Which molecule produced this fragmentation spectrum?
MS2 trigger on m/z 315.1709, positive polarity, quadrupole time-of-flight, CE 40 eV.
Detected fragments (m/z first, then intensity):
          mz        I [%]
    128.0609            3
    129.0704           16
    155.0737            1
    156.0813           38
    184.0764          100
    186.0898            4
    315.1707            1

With [M+H]+ as the ion type, we get M = 315.1709 - 1.0073 = 314.1636.
Candidates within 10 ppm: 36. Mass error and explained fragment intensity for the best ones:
C9H24FN6O3P +1.5 ppm, 94%
C18H22N2O3 +1.8 ppm, 95%
C8H20F2N8O3 +3.1 ppm, 94%
The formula C18H22N2O3 best accounts for the observed fragments, at +1.8 ppm and RDBE 9.
Going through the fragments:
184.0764 C12H10NO+, loss of C6H13NO2
156.0813 C11H10N+, loss of C7H13NO3
The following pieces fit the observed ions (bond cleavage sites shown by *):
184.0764 *C(=O)c1c(C)nc2ccccc2c1C
156.0813 *c1c(C)nc2ccccc2c1C
Identified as 3-[2-(methoxymethyl)morpholine-4-carbonyl]-2,4-dimethylquinoline (C18H22N2O3); SMILES: COCC1CN(C(=O)c2c(C)nc3ccccc3c2C)CCO1
